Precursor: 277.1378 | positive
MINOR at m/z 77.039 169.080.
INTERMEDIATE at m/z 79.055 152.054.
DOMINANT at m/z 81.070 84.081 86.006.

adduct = [M+H]+
candidate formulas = C12H18F6 (-2.7 ppm), C15H20N2OS (+3.2 ppm), C14H25ClOS (-3.4 ppm), C11H20N2O6 (-5.8 ppm), C7H16F4N6O (-6.0 ppm); 21 CHNOPSFCl formulas within 10 ppm
formula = C15H20N2OS
precursor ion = C15H21N2OS+
fragments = 86.006 C3H4NS+, 84.081 C5H10N+, 81.070 C6H9+
diagnostic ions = 84.081 = tetrahydropyridinium (piperidine type)
groups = amide, piperidine, thiazole
smiles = O=C(C1CC=CCC1)N1CCCCC1c1nccs1
instrument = Bruker timsTOF Pro 2
collision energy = 40 eV
ccs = 162.4
